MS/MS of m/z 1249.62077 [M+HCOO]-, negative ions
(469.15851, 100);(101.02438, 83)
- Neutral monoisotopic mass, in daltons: 1204.6241
- Elemental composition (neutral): C59H96O25
- What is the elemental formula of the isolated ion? C60H97O27-
- Fragment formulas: 101.02438 C4H5O3-
- What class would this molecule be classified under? Lipids and lipid-like molecules > Prenol lipids
- NP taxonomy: Terpenoids > Triterpenoids > Lupane triterpenoids
- SMILES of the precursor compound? C=C(C)C1CCC2(C(=O)OC3OC(COC4OC(CO)C(OC5OC(C)C(O)C(O)C5O)C(O)C4O)C(O)C(O)C3O)CCC3(C)C(CCC4C5(C)CCC(OC6OCC(O)C(O)C6OC6OC(C)C(O)C(O)C6O)C(C)(C)C5CCC43C)C12
- State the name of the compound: Cussosaponin C
- Common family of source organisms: Ranunculaceae
- Instrument: Orbitrap ID-X
- Collision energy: NCE 15/20/60 merged
